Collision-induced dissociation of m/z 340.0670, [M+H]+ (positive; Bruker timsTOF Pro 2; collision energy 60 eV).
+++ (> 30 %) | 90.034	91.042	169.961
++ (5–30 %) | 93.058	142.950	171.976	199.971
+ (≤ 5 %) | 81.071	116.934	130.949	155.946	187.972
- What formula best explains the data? C14H18BrN3O2
- SMILES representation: COc1ncc(Br)cc1CNC(=O)NCC1CC=CC1
- Substance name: 1-[(5-bromo-2-methoxypyridin-3-yl)methyl]-3-[(cyclopent-3-en-1-yl)methyl]urea
